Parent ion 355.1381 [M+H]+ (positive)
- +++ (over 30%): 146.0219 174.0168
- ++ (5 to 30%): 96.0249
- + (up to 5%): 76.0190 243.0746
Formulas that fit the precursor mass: C16H17F3N4O2 (+1.3 ppm), C15H23N4O2PS (+8.2 ppm), C15H19FN4O5 (-8.8 ppm); 83 CHNOPSFCl formulas within 10 ppm. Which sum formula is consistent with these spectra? C16H17F3N4O2. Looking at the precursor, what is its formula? C16H18F3N4O2+. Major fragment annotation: 243.0746 C11H10F3N2O+, 174.0168 C7H3F3NO+, 146.0219 C6H3F3N+. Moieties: amide, tertiary amine, pyridine, piperazine, trifluoromethyl. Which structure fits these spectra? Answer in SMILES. o1nc(C)cc1CN1CCN(C(=O)c2cccnc2C(F)(F)F)CC1. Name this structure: 1-[(3-methyl-1,2-oxazol-5-yl)methyl]-4-[2-(trifluoromethyl)pyridine-3-carbonyl]piperazine. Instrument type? Bruker timsTOF Pro 2. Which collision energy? 60 eV. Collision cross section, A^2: 180.8.
